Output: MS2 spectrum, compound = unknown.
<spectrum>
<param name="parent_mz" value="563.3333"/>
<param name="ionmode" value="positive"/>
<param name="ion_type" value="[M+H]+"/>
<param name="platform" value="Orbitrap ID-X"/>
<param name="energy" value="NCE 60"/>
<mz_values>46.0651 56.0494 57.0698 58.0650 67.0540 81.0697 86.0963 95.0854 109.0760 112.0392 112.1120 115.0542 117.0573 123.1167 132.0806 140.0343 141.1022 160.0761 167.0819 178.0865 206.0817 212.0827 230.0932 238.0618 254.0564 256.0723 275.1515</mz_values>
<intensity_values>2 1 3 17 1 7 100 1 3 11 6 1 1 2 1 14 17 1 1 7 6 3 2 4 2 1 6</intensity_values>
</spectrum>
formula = C31H42N6O4
smiles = CCN1C(C)(C)CC(Oc2ccc(C(=O)Nc3ccc(NC(=O)Nc4cc(C(C)(C)C)on4)cc3)nc2)CC1(C)C
